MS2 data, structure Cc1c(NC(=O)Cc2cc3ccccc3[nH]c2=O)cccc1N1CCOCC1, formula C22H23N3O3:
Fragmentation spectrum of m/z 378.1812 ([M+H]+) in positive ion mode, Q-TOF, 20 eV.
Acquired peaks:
158.0606 121
186.0556 999
193.1340 320
378.1820 83
